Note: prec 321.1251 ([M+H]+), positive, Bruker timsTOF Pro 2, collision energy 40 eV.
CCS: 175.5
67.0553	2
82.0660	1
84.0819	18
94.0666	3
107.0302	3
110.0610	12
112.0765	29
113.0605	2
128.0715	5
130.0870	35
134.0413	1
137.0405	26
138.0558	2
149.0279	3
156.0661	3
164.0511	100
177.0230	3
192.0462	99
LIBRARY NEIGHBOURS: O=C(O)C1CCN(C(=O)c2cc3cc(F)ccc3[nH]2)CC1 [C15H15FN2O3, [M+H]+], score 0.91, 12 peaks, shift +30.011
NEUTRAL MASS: 320.1172
CANDIDATE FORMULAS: C16H17FN2O4 (+1.8 ppm), C11H18ClFN6O2 (+4.5 ppm), C9H14F2N8O3 (+6.7 ppm), C14H25ClN2S2 (+9.5 ppm); 57 CHNOPSFCl formulas within 10 ppm
FORMULA: C16H17FN2O4
DIAGNOSTIC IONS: 84.0819 = tetrahydropyridinium (piperidine type)
SMILES: C1CN(C(=O)c2cc3c(OC)ccc(F)c3[nH]2)CCC1C(=O)O
